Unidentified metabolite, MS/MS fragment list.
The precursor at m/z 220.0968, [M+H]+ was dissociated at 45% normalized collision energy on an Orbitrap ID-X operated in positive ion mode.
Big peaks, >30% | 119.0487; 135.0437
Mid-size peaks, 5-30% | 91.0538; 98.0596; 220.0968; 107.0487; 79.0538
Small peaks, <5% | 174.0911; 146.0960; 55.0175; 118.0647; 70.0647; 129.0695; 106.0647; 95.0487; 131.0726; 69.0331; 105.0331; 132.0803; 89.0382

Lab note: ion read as [M+H]+, so M = 220.0968 - 1.0073 = 219.0895 Da.
Note: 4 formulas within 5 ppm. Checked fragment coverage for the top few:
C12H13NO3 -0.1 ppm, 100%
C10H15F2NS +0.9 ppm, 15%
C7H14ClN5O +3.8 ppm, 40%
C6H14N5O2P +4.6 ppm, 88%
Fragment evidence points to C12H13NO3; deviation -0.1 ppm, 7 rings plus double bonds.
Here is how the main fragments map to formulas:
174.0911 C11H12NO+, loss of formic acid (or H2O + CO) (CH2O2)
135.0437 C8H7O2+, loss of C4H7NO
119.0487 C8H7O+, loss of C4H7NO2
107.0487 C7H7O+, loss of C5H7NO2
98.0596 C5H8NO+, loss of C7H6O2
91.0538 C7H7+, loss of C5H7NO3; benzyl/tropylium
79.0538 C6H7+, loss of C6H7NO3
Answer: C12H13NO3, c1(C(=O)O)cccc(CN2CCCC2=O)c1
